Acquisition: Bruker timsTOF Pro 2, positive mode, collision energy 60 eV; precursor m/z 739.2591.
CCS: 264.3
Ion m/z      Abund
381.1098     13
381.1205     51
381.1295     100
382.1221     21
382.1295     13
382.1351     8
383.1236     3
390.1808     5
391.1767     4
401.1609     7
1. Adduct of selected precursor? [2M+Na]+
2. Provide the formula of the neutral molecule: C19H22N2O3S
